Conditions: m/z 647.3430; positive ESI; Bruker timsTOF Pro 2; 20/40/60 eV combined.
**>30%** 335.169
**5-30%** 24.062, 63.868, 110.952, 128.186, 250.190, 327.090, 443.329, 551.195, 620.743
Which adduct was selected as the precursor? [2M+Na]+. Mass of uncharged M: 312.1762. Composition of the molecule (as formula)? C15H22F2N4O.
